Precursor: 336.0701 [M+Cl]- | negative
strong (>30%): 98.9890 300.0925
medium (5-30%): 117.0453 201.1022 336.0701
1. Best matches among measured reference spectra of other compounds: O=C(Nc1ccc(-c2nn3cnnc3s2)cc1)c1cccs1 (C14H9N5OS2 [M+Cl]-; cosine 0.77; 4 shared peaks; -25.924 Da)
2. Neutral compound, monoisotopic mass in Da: 301.0997
3. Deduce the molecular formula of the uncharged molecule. C14H15N5OS
4. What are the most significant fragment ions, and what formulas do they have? 300.0925 C14H14N5OS-
5. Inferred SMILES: CC(C)CC(=O)Nc1cccc(-c2nn3cnnc3s2)c1
6. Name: 3-methyl-N-[3-([1,2,4]triazolo[3,4-b][1,3,4]thiadiazol-6-yl)phenyl]butanamide
7. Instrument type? Orbitrap ID-X
8. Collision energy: merged NCE 15/20/60
